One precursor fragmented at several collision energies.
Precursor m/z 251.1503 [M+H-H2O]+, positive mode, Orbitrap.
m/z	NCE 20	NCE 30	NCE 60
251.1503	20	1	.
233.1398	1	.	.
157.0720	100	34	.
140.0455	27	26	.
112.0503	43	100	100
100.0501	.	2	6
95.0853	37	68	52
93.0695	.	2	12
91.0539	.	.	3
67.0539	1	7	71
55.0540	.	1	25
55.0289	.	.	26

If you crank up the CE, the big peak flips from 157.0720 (C5H9N4O2+) to 112.0503 (C4H6N3O+).
Q: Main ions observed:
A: 157.0720 C5H9N4O2+; 140.0455 C5H6N3O2+; 112.0503 C4H6N3O+; 95.0853 C7H11+; 93.0695 C7H9+; 67.0539 C5H7+; 55.0540 C4H7+
Q: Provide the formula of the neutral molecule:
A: C12H20N4O3
Q: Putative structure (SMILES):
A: Cn1cnn(CC(=O)NCC2(O)CCCCC2)c1=O
